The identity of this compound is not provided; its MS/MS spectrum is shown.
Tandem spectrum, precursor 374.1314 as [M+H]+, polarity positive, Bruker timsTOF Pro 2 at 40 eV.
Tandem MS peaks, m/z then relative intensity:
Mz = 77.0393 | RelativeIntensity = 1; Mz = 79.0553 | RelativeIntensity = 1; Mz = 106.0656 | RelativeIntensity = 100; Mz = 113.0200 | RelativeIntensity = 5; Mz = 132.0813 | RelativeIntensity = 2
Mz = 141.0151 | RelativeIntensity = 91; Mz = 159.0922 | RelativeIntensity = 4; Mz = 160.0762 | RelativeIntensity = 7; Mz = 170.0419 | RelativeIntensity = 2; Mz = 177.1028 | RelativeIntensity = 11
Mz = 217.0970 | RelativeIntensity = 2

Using [M+H]+, the arithmetic 374.1314 - 1.0073 gives 373.1241 Da for M.
Accurate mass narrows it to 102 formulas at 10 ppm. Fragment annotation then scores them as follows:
C14H23N5O3S2 -0.3 ppm, 100%
C19H17F2N3O3 +0.9 ppm, 100%
C14H15N9O4 -1.5 ppm, 100%
C9H15F4N9O3 +1.9 ppm, 100%
C13H19N5O8 +2.0 ppm, 100%
C19H17F2N3O3 and C14H15N9O4 tie on the fragments. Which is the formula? C19H17F2N3O3 (+0.9 ppm, RDBE 12).
Explaining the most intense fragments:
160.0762 C10H10NO+, loss of C9H8F2N2O2
159.0922 C10H11N2+, loss of C9H7F2NO3
141.0151 C7H3F2O+, loss of C12H15N3O2
113.0200 C6H3F2+, loss of C13H15N3O3
106.0656 C7H8N+, loss of C12H10F2N2O3
Which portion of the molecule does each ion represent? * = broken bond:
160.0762 *C1CCN(c2ccccc2)C1=O
141.0151 *C(=O)c1ccc(F)c(F)c1
113.0200 *c1ccc(F)c(F)c1
106.0656 *CN(*)c1ccccc1
Annotation: O=C(CNC(=O)c1ccc(F)c(F)c1)NC1CCN(c2ccccc2)C1=O, C19H17F2N3O3
